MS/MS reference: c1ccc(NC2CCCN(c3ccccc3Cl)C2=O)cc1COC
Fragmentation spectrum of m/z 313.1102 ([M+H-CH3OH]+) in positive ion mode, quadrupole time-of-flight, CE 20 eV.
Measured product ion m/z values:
#ProductMz  norm. int.
108.0813  14
132.0817  14
140.0265  11
143.0746  5
145.0891  5
158.0972  38
160.1123  10
178.0424  100
180.0443  46
285.1153  22
313.1109  58
CCS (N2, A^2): 165.9
